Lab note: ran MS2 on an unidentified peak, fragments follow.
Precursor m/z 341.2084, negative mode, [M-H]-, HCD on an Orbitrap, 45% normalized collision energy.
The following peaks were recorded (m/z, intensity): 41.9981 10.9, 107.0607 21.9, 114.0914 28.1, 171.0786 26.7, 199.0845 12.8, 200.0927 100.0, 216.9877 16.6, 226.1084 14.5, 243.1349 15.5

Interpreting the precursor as [M-H]- gives M = 341.2084 + 1.0073, i.e. 342.2157 Da.
14 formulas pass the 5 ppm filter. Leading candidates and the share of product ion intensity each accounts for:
C10H30N8O3S -1.4 ppm, 33%
C14H31FN2O6 -2.7 ppm, 69%
C18H26N6O -3.3 ppm, 93%
Fragments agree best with C18H26N6O, which has 9 rings plus double bonds and a -3.3 ppm error.
Reading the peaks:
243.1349 C12H15N6-, loss of C6H10O
226.1084 C12H12N5-, loss of C6H13NO
200.0927 C10H10N5-, loss of C8H15NO
199.0845 C10H9N5-, loss of C8H16NO
114.0914 C6H12NO-, loss of C12H13N5
107.0607 C6H7N2-, loss of C12H18N4O
41.9981 CNO-, loss of C17H25N5; cyanate
Here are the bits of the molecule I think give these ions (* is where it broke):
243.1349 *NCCNc1ccc(Nc2cccc(C)n2)nn1
226.1084 *CCNc1ccc(Nc2cccc(C)n2)nn1
200.0927 *Nc1ccc(Nc2cccc(C)n2)nn1
199.0845 *Nc1ccc(Nc2cccc(C)n2)nn1
The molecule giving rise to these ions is CCC(CC)C(=O)NCCNc1ccc(Nc2cccc(C)n2)nn1 (C18H26N6O).
